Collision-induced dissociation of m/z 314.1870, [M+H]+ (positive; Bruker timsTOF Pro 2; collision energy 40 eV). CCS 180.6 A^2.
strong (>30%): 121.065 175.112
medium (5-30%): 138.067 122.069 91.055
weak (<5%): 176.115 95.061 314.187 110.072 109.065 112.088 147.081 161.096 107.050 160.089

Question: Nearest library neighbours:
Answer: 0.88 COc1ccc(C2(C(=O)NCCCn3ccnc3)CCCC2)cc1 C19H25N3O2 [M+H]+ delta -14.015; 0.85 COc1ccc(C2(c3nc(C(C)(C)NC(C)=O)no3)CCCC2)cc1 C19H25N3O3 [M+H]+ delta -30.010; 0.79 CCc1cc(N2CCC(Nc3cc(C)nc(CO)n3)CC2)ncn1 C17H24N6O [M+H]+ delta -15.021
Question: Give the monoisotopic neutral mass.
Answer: 313.1790
Question: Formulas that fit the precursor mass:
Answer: C10H25ClFN7O (+1.3 ppm), C18H23N3O2 (+2.2 ppm), C15H27ClF3N (+4.2 ppm); 25 CHNOPSFCl formulas within 10 ppm
Question: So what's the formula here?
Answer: C18H23N3O2
Question: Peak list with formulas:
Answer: 175.112 C12H15O+, 138.067 C6H8N3O+, 121.065 C8H9O+, 110.072 C5H8N3+, 95.061 C5H7N2+, 91.055 C7H7+
Question: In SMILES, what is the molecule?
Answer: COc1cccc(C2(C(=O)Nc3cnn(C)c3C)CCCC2)c1
Question: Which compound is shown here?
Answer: N-(1,5-dimethyl-1H-pyrazol-4-yl)-1-(3-methoxyphenyl)cyclopentane-1-carboxamide
